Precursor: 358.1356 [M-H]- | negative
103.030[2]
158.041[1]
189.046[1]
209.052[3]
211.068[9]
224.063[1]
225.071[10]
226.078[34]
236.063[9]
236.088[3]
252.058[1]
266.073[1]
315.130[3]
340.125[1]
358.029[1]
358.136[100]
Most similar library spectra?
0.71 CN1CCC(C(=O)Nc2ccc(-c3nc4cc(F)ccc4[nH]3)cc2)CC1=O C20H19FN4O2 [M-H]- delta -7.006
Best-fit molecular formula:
C22H18FN3O
Which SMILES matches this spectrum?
O=C(CCc1ccccc1)Nc1c(-c2ccc(F)cc2)nc2ccccn12
Instrument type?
Orbitrap ID-X, MSn scans merged into one pseudo-MS2
Which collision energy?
merged NCE 20/40/45/60
